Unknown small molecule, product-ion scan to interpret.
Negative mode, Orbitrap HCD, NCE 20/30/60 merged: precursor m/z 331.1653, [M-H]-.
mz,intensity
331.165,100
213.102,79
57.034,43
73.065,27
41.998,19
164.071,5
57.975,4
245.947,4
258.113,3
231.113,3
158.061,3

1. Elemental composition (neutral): C18H24N2O4
2. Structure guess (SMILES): CC(C)(C)OC(=O)N1CC2CC1C(C(=O)O)N2Cc1ccccc1
